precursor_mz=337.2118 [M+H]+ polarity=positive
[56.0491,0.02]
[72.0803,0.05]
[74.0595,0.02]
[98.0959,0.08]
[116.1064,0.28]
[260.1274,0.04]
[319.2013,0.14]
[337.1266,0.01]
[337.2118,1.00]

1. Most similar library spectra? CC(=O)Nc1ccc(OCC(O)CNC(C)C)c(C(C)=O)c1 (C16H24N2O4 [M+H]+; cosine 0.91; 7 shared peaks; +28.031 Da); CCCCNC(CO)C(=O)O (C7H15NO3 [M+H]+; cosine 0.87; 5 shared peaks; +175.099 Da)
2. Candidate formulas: C16H30F2N2OS (-0.5 ppm), C18H28N2O4 (-1.1 ppm), C11H25FN8O3 (+3.4 ppm), C15H29FN2O5 (-4.5 ppm), C17H31F2O2P (+4.6 ppm); 12 CHNOPSFCl formulas within 5 ppm
3. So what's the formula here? C18H28N2O4
4. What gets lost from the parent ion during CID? H2O (water) to 319.2013
5. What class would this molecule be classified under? Carbonyl compounds
6. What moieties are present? amide, ketone, alcohol, secondary amine, benzene ring
7. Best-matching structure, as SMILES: CCCC(=O)Nc1ccc(OCC(O)CNC(C)C)c(C(C)=O)c1
8. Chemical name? acebutolol
9. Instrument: Orbitrap ID-X
10. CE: 20% (normalized)
